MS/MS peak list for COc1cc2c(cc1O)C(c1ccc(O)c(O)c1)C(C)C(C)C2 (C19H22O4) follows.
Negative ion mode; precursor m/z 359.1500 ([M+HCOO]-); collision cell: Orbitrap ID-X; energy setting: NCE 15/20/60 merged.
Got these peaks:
109.0291 <15%> | 173.0604 <3%> | 225.0549 <4%> | 241.0497 <68%> | 242.0575 <7%> | 281.1171 <2%> | 297.1117 <4%> | 298.1195 <2%> | 313.1427 <100%>
